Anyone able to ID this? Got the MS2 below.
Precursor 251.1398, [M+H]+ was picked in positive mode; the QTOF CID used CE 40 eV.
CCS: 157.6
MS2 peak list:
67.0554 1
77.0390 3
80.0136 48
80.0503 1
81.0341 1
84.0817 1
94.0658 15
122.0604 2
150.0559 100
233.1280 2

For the [M+H]+ case the neutral comes to 251.1398 - 1.0073 = 250.1325 Da.
Searched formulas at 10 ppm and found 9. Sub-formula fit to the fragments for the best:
C10H19FN2O4 -1.4 ppm, 70%
C13H18N2O3 +3.1 ppm, 100%
C7H19N6O2P +7.2 ppm, 70%
C13H18N2O3 accounts for the largest share of fragment intensity and is selected (+3.1 ppm, RDBE 6).
Interpretation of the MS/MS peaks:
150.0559 C8H8NO2+, loss of C5H11NO
94.0658 C6H8N+, loss of C7H11NO3
80.0136 C4H2NO+, loss of C9H17NO2
Answer: 3-methyl-1-(4,5,6,7-tetrahydro-2,1-benzoxazole-3-carbonyl)pyrrolidin-3-ol; C13H18N2O3; CC1(O)CCN(C(=O)c2onc3c2CCCC3)C1
